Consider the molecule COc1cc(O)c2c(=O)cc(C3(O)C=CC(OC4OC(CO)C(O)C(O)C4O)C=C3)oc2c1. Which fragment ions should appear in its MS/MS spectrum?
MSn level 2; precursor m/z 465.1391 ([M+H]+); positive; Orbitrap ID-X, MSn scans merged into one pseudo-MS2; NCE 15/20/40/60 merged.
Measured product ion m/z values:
         MZ  norm. int.  annotation
-----------------------------------
    68.9971        0.10      C3HO2+
    71.0490        0.15      C4H7O+
    85.0282        0.18     C4H5O2+
   119.0492        0.09      C8H7O+
   129.0544        0.11     C6H9O3+
   153.0183        0.23     C7H5O4+
   167.0340        0.45     C8H7O4+
   209.0447        0.99    C10H9O5+
   257.0809        0.26   C15H13O4+
   285.0761        0.38   C16H13O5+
   303.0866        0.94   C16H15O6+
   319.0451        1.00
